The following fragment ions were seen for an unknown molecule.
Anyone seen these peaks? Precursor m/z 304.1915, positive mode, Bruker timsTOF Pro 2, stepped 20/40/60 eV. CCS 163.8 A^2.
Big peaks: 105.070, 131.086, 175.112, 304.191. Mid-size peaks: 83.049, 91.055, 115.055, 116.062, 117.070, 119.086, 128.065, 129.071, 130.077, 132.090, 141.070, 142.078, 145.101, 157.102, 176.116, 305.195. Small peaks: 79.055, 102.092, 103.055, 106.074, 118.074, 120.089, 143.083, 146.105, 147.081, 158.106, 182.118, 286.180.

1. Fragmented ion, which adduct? [M+H]+
2. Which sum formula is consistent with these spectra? C18H25NO3
3. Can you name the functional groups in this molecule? amide, benzene ring, morpholine
4. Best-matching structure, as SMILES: Cc1ccccc1C1(C(=O)N2CCOC(C)C2)CCOCC1
5. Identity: 2-methyl-4-[4-(2-methylphenyl)oxane-4-carbonyl]morpholine
